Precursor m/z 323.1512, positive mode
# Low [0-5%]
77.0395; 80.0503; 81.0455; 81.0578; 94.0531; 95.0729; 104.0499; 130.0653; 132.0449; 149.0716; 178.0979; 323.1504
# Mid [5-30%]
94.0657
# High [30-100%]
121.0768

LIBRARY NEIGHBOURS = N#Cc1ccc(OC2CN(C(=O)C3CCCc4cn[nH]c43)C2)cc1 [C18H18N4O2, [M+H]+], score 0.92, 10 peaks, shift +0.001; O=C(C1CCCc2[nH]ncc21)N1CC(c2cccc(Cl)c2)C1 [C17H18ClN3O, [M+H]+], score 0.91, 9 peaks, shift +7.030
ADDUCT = [M+H]+
NEUTRAL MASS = 322.1430
FORMULA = C18H18N4O2
SMILES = N#Cc1ccc(OC2CN(C(=O)C3CCCc4[nH]ncc43)C2)cc1
INSTRUMENT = Bruker timsTOF Pro 2
COLLISION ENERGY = 40 eV
CCS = 187.5
